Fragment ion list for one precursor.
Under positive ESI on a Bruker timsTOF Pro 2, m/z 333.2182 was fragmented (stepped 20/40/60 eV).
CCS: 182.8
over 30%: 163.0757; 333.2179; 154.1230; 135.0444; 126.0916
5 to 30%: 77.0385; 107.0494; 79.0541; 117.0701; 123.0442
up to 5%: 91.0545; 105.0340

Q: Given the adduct [M+H]+, what is the neutral mass? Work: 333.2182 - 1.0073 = 332.2109 Da.
Of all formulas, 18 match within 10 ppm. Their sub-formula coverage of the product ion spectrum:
C19H28N2O3 +2.8 ppm, 100%
C13H29N6O2P +5.9 ppm, 46%
C12H25FN8O2 +7.4 ppm, 46%
Formula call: C19H28N2O3 | +2.8 ppm | RDBE 7
How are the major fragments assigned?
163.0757 C10H11O2+, loss of C9H18N2O
154.1230 C9H16NO+, loss of C10H13NO2
135.0444 C8H7O2+, loss of C11H22N2O
126.0916 C7H12NO+, loss of C12H17NO2
107.0494 C7H7O+, loss of C12H22N2O2
79.0541 C6H7+, loss of C13H22N2O3
77.0385 C6H5+, loss of C13H24N2O3; phenyl
Putative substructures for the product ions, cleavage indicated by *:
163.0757 *Cc1cccc2c1OCCCO2
154.1230 *CCC(CC)N1CCCC1=O
126.0916 *C(CC)N1CCCC1=O
What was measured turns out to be CCC(CCNCc1cccc2c1OCCCO2)N1CCCC1=O, i.e. C19H28N2O3.
